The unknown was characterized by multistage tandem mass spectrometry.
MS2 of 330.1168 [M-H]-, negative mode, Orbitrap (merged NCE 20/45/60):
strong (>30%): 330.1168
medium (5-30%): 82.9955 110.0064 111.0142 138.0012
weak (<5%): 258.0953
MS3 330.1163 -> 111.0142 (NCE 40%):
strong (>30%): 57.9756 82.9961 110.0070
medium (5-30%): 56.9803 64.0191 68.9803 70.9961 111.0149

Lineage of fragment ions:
C18H20NO3S- -(C13H15O3)-> C5H5NS-
What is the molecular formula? C18H21NO3S
Assigned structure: CCOC(=O)c1sc(NC(=O)Cc2ccc(C)c(C)c2)cc1C
